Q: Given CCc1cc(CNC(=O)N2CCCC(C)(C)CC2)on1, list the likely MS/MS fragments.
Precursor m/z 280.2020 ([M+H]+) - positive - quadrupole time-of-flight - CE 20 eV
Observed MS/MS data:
112.0764 [0.02](C6H10NO+) 112.1122 [0.03](C7H14N+) 125.0352 [0.03](C5H5N2O2+) 128.1440 [0.15](C8H18N+) 153.0664 [0.11](C7H9N2O2+) 154.1232 [1.00](C9H16NO+) 171.1502 [0.05](C9H19N2O+) 211.1456 [0.03] 225.1603 [0.03] 280.2025 [0.91](C15H26N3O2+)
Ion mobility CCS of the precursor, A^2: 171.8
